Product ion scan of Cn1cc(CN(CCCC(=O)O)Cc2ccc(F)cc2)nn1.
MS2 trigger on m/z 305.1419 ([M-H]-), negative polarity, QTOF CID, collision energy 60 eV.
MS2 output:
82.0417 71
95.0307 999
120.0277 62
133.0456 79
134.0411 116
CCS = 173.8
